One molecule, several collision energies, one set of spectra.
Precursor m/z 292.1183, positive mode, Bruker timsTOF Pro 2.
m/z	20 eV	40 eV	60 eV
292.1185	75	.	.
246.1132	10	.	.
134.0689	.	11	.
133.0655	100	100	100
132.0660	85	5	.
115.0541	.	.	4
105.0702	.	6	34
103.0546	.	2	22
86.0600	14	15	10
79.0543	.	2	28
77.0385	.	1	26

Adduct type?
[M+H]+
Suggest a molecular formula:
C15H17NO5
Putative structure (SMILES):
O=C(O)C1CN(C(=O)Cc2ccc3c(c2)CCO3)CCO1
Proper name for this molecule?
4-[2-(2,3-dihydro-1-benzofuran-5-yl)acetyl]morpholine-2-carboxylic acid
